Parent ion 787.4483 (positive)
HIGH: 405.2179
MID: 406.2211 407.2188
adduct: [2M+Na]+
neutral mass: 382.2290
formula: C20H34N2O3S
instrument: Bruker timsTOF Pro 2
collision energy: 20/40/60 eV combined
ccs: 272.2
